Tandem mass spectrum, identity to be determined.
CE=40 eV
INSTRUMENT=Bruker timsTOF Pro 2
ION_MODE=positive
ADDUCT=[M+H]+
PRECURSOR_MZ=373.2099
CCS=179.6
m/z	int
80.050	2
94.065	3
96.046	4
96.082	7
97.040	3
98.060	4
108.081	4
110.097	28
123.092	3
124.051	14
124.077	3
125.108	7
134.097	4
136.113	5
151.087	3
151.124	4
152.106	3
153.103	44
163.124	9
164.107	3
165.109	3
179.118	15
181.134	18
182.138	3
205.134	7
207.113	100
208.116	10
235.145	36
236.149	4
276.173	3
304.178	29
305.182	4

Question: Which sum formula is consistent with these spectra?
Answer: C17H24N8O2
Question: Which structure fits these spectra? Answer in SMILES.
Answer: C(CC(=O)N1CCCC2CN(C(=O)CCn3ccnn3)CC21)n1ccnn1
